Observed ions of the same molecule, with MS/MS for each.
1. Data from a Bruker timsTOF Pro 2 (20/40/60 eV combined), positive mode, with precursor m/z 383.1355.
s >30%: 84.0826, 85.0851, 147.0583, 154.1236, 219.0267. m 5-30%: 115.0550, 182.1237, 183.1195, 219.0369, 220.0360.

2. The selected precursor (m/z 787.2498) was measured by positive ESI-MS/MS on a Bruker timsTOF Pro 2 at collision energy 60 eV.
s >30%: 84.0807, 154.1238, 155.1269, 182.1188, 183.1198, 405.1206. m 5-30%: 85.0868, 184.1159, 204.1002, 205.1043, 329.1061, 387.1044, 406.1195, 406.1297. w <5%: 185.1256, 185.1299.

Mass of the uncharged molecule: 382.1282 from 383.1355 as [M+H]+, 382.1303 from 787.2498 as [2M+Na]+.
Formula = C18H23ClN2O5
Fragments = from the [M+H]+ precursor, 154.1236 C9H16NO+, 84.0826 C5H10N+
Smiles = CCCC(=O)N1CCCCC1C(=O)Nc1ccc(OCC(=O)O)c(Cl)c1
